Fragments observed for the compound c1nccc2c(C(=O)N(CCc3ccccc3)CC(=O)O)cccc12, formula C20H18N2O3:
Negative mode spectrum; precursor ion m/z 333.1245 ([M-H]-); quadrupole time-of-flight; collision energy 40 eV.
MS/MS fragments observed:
91.0559, 30; 128.0508, 79; 129.0582, 3; 142.0646, 2; 182.0478, 4; 183.0565, 100
Collision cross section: 186.0
